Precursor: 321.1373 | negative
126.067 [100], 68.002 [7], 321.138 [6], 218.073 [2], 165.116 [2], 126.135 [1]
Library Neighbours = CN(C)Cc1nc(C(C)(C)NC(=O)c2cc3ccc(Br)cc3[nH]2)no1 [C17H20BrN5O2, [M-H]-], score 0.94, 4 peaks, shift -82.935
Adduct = [M-H]-
Formula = C15H19FN4O3
Fragments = 126.067 C5H8N3O-, 68.002 C2N2O-
Rdbe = 8
Smiles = CN(C)Cc1nc(C(C)(C)NC(=O)c2ccc(F)cc2O)no1
Name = N-(2-{5-[(dimethylamino)methyl]-1,2,4-oxadiazol-3-yl}propan-2-yl)-4-fluoro-2-hydroxybenzamide
Instrument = Bruker timsTOF Pro 2
Collision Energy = stepped 20/40/60 eV
Ccs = 175.7
